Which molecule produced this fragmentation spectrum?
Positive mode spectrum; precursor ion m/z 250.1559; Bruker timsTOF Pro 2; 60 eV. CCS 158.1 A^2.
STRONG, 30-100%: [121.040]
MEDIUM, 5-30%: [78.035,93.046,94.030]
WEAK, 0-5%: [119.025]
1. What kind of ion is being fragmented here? [M+H]+
2. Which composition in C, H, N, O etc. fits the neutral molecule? C13H19N3O2
3. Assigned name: 3-(methoxymethyl)-N-(pyridin-3-yl)piperidine-1-carboxamide
4. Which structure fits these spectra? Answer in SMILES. C(OC)C1CCCN(C(=O)Nc2cccnc2)C1
